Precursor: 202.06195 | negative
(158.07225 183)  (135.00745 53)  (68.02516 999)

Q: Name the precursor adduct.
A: [M-H]-
Q: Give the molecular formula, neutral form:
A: C10H9N3O2
Q: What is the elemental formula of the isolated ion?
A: C10H8N3O2-
Q: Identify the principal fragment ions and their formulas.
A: 158.07225 C9H8N3-, 68.02516 C2H2N3-
Q: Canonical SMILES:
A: c1ccc(Cn2cncn2)cc1C(=O)O
Q: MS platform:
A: Orbitrap ID-X
Q: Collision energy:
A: NCE 30
